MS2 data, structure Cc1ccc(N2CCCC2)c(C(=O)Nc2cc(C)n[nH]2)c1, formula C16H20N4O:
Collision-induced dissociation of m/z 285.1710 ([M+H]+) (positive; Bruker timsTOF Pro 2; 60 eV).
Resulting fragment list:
big peaks (30-100%): 154.0656 [C11H8N+] / 155.0727 [C11H9N+] / 128.0621 [C10H8+] | mid-size peaks (5-30%): 91.0543 [C7H7+] / 170.0968 [C12H12N+] / 168.0805 [C12H10N+] / 127.0546 [C10H7+] / 130.0656 [C9H8N+] / 144.0816 [C10H10N+] / 115.0546 [C9H7+] / 169.0878 [C12H11N+] / 78.0339 / 146.0601 [C9H8NO+] / 131.0726 [C9H9N+]
